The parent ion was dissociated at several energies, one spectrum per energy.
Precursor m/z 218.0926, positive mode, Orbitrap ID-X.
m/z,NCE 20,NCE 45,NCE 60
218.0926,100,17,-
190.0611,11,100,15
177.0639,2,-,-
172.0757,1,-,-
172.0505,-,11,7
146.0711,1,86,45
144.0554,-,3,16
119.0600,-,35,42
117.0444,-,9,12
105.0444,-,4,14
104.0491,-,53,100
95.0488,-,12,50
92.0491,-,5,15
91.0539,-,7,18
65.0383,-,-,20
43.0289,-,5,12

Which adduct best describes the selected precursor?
[M+H]+
List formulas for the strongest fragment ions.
190.0611 C9H8N3O2+; 172.0505 C9H6N3O+; 146.0711 C8H8N3+; 144.0554 C8H6N3+; 95.0488 C6H7O+
Assigned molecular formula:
C11H11N3O2
Annotation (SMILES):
n1(CC)cnnc1-c1ccc(C(=O)O)cc1
